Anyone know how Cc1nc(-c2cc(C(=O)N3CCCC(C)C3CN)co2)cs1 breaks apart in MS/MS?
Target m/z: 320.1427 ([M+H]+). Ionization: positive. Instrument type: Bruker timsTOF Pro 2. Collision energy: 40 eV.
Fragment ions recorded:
abundant: 164.0173 [C8H6NOS+],192.0119 [C9H6NO2S+],303.1169 [C16H19N2O2S+] | less abundant: 95.0861 [C7H11+],112.1128 [C7H14N+],136.0222 [C7H6NS+] | low abundance: 126.0017,209.0387 [C9H9N2O2S+]
Collision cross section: 183.7
